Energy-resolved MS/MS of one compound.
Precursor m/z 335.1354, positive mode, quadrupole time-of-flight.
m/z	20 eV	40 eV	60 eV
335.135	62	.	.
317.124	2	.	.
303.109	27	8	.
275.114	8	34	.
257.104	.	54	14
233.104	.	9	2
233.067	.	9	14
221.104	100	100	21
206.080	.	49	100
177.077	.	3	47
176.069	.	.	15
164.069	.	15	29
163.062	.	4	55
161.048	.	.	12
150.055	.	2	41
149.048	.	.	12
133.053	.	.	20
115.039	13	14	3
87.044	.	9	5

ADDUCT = [M+H]+
FRAGMENTS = 303.109 C14H15N4O4+, 275.114 C13H15N4O3+, 257.104 C13H13N4O2+, 233.067 C10H9N4O3+, 221.104 C10H13N4O2+, 177.077 C8H9N4O+, 149.048 C6H5N4O+, 115.039 C5H7O3+
FORMULA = C15H18N4O5
SMILES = COc1ccc(-c2nnc(NC(=O)CCC(=O)OC)[nH]2)c(OC)c1
